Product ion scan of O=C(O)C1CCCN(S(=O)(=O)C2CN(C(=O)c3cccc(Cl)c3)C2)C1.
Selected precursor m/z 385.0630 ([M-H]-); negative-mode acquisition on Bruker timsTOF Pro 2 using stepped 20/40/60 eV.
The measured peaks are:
m/z (Th):
111.0005, 148.0439, 154.0066, 193.0298, 194.0379, 209.0486, 277.1118, 341.0735, 385.0631
Intensity:
2, 8, 6, 3, 3, 3, 58, 90, 100
assignment:
C6H4Cl-, C5H10NO2S-, C7H5ClNO-, -, C10H9ClNO-, -, -, C15H18ClN2O3S-, C16H18ClN2O5S-
